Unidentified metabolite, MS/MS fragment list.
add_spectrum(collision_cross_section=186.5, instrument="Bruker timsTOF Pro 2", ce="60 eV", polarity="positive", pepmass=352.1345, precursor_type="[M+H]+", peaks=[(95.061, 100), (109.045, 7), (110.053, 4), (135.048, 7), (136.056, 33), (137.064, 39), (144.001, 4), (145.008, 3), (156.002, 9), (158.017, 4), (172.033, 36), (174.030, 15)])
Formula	C16H19ClFN5O
Smiles	Cc1cc(CNC(=O)N2CCN(c3ccc(F)cc3Cl)CC2)n[nH]1
Name	4-(2-chloro-4-fluorophenyl)-N-[(3-methyl-1H-pyrazol-5-yl)methyl]piperazine-1-carboxamide
